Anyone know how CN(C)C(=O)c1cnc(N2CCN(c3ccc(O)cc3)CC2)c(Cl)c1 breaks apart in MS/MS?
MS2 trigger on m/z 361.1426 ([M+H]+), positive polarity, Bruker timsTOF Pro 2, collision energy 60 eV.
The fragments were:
Big peaks | 183.0331, 153.0223
Mid-size peaks | 134.0607, 155.0377, 136.0769, 108.0452, 111.9956, 91.0550, 226.0748, 94.0419, 119.0611, 128.0265
